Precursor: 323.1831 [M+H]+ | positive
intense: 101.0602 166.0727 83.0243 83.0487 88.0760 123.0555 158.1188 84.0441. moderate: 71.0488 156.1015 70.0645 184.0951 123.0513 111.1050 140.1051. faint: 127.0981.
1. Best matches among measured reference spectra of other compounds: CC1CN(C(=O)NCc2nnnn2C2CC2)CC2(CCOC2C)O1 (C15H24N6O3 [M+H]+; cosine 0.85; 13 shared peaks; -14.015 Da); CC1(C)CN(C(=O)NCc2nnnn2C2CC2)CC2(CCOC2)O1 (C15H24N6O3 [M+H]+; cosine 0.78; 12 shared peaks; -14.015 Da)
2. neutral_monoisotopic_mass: 322.1753
3. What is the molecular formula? C14H22N6O3
4. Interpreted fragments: 123.0555 C6H7N2O+; 101.0602 C5H9O2+; 88.0760 C4H10NO+; 83.0487 C5H7O+; 83.0243 C3H3N2O+
5. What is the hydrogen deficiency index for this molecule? 7
6. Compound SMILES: CC1CN(C(=O)NCc2nnnn2C2CC2)CC2(CCOC2)O1
7. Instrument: Bruker timsTOF Pro 2
8. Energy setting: 40 eV
9. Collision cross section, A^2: 179.4
